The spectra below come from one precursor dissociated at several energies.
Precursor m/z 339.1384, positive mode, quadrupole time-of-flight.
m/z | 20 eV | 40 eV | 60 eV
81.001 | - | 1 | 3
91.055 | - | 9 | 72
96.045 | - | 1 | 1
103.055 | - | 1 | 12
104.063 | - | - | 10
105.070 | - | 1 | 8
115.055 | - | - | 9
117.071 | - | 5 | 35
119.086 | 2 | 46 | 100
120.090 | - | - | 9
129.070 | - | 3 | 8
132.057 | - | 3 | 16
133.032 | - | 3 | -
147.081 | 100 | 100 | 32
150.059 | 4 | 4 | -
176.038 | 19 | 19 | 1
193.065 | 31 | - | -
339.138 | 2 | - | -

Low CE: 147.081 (C10H11O+) most intense. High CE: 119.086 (C9H11+) most intense.
{"adduct": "[M+H]+", "fragments": "176.038 C6H10NO3S+, 147.081 C10H11O+, 132.057 C9H8O+, 119.086 C9H11+, 117.071 C9H9+, 103.055 C8H7+, 91.055 C7H7+", "formula": "C16H22N2O4S", "smiles": "Cc1cccc2c1OCCC2NC(=O)N1CCC(S(C)(=O)=O)C1"}
